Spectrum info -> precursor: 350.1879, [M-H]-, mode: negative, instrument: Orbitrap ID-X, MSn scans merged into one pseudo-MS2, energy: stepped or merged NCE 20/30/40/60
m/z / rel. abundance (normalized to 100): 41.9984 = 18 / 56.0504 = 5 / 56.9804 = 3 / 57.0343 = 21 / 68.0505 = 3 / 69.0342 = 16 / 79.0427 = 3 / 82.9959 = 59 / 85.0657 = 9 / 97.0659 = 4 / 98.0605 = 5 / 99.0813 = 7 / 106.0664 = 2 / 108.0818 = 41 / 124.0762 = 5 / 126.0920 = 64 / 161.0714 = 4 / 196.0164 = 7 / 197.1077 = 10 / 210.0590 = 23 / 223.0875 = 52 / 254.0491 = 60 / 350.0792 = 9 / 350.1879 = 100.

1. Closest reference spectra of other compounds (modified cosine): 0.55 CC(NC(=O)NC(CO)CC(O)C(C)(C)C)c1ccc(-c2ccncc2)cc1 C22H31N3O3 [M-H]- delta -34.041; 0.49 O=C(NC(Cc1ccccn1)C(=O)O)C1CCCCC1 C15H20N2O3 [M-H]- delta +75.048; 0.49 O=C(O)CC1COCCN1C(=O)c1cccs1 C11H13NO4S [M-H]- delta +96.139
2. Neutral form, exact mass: 351.1947
3. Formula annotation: C21H25N3O2
4. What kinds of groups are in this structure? urea, benzene ring, pyridine, morpholine
5. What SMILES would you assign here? Cc1ccc(Cc2ccccn2)cc1NC(=O)N1CCOC2(CCC2)C1
